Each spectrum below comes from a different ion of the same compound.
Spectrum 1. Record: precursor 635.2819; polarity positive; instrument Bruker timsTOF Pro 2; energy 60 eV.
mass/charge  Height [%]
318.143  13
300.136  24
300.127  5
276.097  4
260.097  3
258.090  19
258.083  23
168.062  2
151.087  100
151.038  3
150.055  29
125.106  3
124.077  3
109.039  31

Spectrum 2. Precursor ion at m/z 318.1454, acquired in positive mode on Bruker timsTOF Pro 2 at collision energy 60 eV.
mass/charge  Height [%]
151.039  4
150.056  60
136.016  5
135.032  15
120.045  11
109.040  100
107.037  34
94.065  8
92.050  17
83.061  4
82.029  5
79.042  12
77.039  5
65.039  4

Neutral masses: 317.1373 from 635.2819 as [2M+H]+, 317.1381 from 318.1454 as [M+H]+.
Molecular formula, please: C16H19N3O4. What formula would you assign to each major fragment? from the [M+H]+ precursor, 150.056 C8H8NO2+, 135.032 C7H5NO2+, 109.040 C5H5N2O+, 107.037 C6H5NO+, 92.050 C6H6N+. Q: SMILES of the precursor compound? COc1cc(NC(=O)c2cn(C(C)C)nc2C)ccc1C(=O)O.
